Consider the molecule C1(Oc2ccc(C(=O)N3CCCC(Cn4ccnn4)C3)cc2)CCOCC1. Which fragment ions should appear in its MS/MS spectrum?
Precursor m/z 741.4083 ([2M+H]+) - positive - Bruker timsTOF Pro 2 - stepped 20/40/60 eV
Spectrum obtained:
5-30%: 302.1752 | >30%: 121.0289; 205.0863; 371.2080
CCS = 274.5
